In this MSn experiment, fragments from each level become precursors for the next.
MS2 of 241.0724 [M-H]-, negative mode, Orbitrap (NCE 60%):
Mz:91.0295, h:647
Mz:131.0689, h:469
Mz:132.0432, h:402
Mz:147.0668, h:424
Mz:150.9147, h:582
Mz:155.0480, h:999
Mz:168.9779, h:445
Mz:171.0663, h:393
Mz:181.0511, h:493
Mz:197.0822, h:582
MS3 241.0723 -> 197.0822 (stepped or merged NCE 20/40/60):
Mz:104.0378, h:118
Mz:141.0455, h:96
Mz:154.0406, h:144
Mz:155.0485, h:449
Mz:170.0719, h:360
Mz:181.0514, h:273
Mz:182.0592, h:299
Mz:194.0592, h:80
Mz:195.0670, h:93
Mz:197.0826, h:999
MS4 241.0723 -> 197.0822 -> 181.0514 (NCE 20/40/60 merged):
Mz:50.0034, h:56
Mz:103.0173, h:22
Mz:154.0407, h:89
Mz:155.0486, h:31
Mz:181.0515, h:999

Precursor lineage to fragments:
C12H9N4O2- -(CO2)-> C11H9N4- -(CH4)-> C10H5N4-
FORMULA: C12H10N4O2
SMILES: Cn1cc(-c2cn3ccc(C(=O)O)cc3n2)cn1
NAME: 2-(1-methyl-1H-pyrazol-4-yl)imidazo[1,2-a]pyridine-7-carboxylic acid
